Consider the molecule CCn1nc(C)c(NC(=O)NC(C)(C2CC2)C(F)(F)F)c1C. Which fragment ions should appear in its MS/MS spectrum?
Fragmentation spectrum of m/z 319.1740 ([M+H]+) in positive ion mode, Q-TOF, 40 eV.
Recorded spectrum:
95.0610 3
138.0672 35 C6H8N3O+
140.1191 2 C7H14N3+
166.0982 100 C8H12N3O+
Ion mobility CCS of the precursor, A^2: 175.0
